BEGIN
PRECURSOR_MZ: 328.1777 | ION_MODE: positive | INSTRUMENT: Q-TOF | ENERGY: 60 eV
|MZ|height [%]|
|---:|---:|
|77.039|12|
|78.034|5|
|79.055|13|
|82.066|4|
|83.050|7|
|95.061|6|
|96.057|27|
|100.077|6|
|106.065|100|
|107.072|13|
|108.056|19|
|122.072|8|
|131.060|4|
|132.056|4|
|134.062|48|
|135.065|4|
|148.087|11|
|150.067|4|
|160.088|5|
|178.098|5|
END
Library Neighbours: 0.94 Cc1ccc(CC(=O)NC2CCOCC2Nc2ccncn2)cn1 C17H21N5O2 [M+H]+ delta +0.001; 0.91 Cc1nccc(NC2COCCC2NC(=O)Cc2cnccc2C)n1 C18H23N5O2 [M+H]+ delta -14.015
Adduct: [M+H]+
Candidate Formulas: C17H21N5O2 (+2.7 ppm), C11H23F2N5O4 (-4.2 ppm), C12H27FN3O4P (-5.8 ppm), C10H26FN7S2 (+8.9 ppm), C10H26N5O5P (+10.0 ppm); 30 CHNOPSFCl formulas within 10 ppm
Formula: C17H21N5O2
Fragments: 134.062 C8H8NO+, 108.056 C5H6N3+, 106.065 C7H8N+, 96.057 C4H6N3+, 77.039 C6H5+
Name: 2-(2-methylpyridin-3-yl)-N-[(3S,4S)-3-[(pyrimidin-4-yl)amino]oxan-4-yl]acetamide
Smiles: Cc1ncccc1CC(=O)NC1CCOCC1Nc1ccncn1
